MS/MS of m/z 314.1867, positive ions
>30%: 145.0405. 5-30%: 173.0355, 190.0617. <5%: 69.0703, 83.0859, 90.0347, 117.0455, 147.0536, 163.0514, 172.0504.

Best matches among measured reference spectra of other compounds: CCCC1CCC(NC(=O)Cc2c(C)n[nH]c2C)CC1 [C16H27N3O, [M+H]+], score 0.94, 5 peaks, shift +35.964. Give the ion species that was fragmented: [M+H]+. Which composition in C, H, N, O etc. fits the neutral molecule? C18H23N3O2. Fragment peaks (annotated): 190.0617 C9H8N3O2+, 173.0355 C9H5N2O2+, 145.0405 C8H5N2O+. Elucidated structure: CCCC1CCC(NC(=O)c2nc3ccccc3c(=O)[nH]2)CC1. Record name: 4-oxo-N-(4-propylcyclohexyl)-3,4-dihydroquinazoline-2-carboxamide. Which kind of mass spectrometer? Bruker timsTOF Pro 2. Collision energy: 40 eV. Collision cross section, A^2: 184.3.
